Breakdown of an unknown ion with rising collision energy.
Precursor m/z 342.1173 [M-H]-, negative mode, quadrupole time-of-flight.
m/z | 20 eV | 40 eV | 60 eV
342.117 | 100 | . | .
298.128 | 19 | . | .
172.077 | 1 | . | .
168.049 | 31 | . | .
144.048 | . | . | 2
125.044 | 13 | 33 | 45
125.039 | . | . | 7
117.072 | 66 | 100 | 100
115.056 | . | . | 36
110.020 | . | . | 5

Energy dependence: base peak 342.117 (C19H20NO3S-) at low CE -> 117.072 (C9H9-) at high CE.
1. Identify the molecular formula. C19H21NO3S
2. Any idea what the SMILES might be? CCc1sc(C(=O)N2CC(C(=O)O)C(c3ccccc3)C2)cc1C
